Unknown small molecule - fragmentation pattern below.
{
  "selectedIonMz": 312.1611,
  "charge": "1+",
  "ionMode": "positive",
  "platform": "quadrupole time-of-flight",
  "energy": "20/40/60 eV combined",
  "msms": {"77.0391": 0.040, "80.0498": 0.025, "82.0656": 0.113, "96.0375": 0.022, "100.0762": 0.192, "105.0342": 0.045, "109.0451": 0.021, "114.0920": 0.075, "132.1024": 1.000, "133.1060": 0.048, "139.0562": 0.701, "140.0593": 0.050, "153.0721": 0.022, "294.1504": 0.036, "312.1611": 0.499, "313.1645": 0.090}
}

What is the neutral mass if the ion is [M+H]+? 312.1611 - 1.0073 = 311.1538 Da.
28 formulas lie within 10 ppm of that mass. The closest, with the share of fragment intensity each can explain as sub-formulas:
C16H22FNO4 +1.7 ppm, 92%
C10H26N5O2PS -2.1 ppm, 90%
C13H22N5O2P +8.7 ppm, 92%
Explained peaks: C16H22FNO4 ties C13H22N5O2P. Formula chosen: C16H22FNO4 (+1.7 ppm, RDBE 6).
Candidate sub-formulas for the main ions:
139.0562 C8H8FO+, loss of C8H15NO3
132.1024 C6H14NO2+, loss of C10H9FO2
114.0920 C6H12NO+, loss of C10H11FO3
100.0762 C5H10NO+, loss of C11H13FO3
82.0656 C5H8N+, loss of C11H15FO4
Verdict: COc1ccc(CCC(=O)N2CC(OC)CC2CO)cc1F (formula C16H22FNO4).
